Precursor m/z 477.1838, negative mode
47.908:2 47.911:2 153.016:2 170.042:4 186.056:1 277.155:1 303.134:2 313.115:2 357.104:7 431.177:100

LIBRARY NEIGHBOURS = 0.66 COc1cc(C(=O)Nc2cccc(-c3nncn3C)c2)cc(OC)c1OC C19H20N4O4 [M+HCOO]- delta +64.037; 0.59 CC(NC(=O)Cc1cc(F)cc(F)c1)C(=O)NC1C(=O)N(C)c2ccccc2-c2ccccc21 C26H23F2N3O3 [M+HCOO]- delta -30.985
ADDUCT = [M+HCOO]-
FORMULA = C23H26F2N2O4
PRECURSOR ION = C24H27F2N2O6-
FRAGMENTS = 431.177 C23H25F2N2O4-, 170.042 C8H6F2NO-
NAME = dapt
SMILES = CC(NC(=O)Cc1cc(F)cc(F)c1)C(=O)NC(C(=O)OC(C)(C)C)c1ccccc1
INSTRUMENT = Orbitrap ID-X
COLLISION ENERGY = 15% (normalized)
